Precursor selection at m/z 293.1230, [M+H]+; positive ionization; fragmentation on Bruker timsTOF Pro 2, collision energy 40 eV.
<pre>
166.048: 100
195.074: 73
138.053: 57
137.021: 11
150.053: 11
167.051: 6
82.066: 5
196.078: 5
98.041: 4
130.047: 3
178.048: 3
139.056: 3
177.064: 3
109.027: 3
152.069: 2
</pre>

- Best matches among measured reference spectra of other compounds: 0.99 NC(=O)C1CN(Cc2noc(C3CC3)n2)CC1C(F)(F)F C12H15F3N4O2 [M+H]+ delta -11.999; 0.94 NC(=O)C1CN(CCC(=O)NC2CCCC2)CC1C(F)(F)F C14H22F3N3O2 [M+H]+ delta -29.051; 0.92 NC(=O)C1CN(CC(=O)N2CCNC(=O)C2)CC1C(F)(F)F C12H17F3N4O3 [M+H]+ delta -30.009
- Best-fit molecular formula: C11H15F3N4O2
- Assign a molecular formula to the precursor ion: C11H16F3N4O2+
- Fragmentation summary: 195.074 C7H10F3N2O+, 166.048 C6H7F3NO+, 150.053 C6H7F3N+, 138.053 C5H7F3N+, 137.021 C5H4F3O+
- Neutral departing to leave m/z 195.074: C4H6N2O
- Translate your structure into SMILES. CCc1nc(CN2CC(C(N)=O)C(C(F)(F)F)C2)no1
